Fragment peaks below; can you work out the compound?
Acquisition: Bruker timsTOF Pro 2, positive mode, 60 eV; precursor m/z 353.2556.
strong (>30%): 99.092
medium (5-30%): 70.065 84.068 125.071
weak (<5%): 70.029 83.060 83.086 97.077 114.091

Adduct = [M+H]+
Formula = C18H32N4O3
Name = N-cyclohexyl-4-[2-(2-methylmorpholin-4-yl)-2-oxoethyl]piperazine-1-carboxamide
Smiles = C(=O)(CN1CCN(C(=O)NC2CCCCC2)CC1)N1CCOC(C)C1
